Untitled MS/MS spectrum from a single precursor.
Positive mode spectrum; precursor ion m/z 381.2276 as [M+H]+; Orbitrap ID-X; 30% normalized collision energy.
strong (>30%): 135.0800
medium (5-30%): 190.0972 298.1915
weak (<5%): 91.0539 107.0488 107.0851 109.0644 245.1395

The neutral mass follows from [M+H]+ as 381.2276 - 1.0073 = 380.2203 Da.
Formula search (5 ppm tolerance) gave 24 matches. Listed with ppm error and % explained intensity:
C12H26F2N10O2 -1.3 ppm, 100%
C15H25FN10O +1.7 ppm, 100%
C22H28N4O2 -2.4 ppm, 100%
Tied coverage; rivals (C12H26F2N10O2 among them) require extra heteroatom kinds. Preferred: C22H28N4O2, -2.4 ppm, RDBE 11.
Fragment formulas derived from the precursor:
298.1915 C18H24N3O+, loss of C4H5NO
190.0972 C10H12N3O+, loss of C12H17NO
135.0800 C9H11O+, loss of C13H18N4O
107.0851 C8H11+, loss of C14H18N4O2
These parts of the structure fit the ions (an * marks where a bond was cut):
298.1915 *c1ccc(N2CCC(NCc3ccccc3OCC)C2)nc1
135.0800 *Cc1ccccc1OCC
The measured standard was N-CYCLOPROPYL-6-(3-{[(2-ETHOXYPHENYL)METHYL]AMINO}PYRROLIDIN-1-YL)PYRIDINE-3-CARBOXAMIDE (C22H28N4O2), SMILES CCOc1ccccc1CNC1CCN(c2ccc(C(=O)NC3CC3)cn2)C1.
